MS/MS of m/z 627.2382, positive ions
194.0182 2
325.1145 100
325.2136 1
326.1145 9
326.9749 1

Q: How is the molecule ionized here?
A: [2M+Na]+
Q: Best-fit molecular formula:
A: C14H17F3N2O2
Q: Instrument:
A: Bruker timsTOF Pro 2
Q: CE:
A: 60 eV
Q: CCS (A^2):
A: 244.1
